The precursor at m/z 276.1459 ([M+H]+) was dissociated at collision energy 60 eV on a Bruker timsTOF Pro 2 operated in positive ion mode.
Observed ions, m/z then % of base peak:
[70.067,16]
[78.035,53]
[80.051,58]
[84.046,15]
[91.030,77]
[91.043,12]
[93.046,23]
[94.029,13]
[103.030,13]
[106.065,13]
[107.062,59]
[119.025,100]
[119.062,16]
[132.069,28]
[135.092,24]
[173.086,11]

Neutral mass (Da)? 275.1382
Top-ranked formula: C13H17N5O2
Looking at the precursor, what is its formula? C13H18N5O2+
Major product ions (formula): 80.051 C5H6N+, 78.035 C5H4N+, 70.067 C4H8N+
Index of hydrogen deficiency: 8
SMILES: CCC1CN(C(=O)c2ccc3nnnn3c2)CCCO1
